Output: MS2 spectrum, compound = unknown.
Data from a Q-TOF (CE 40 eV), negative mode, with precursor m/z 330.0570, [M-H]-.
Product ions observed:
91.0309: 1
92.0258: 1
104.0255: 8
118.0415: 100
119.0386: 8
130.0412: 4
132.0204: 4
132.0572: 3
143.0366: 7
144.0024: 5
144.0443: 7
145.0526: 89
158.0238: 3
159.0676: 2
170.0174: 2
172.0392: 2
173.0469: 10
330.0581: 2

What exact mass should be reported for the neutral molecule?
331.0636
Write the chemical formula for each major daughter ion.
173.0469 C8H5N4O-; 144.0443 C9H6NO-; 143.0366 C7H3N4-; 118.0415 C6H4N3-; 104.0255 C5H2N3-
m/z 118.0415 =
C6H4N3-
Composition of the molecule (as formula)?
C15H11ClFN5O
Which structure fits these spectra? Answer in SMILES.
C1CC(Nc2cnc(C#N)cn2)C(=O)N1c1ccc(F)c(Cl)c1
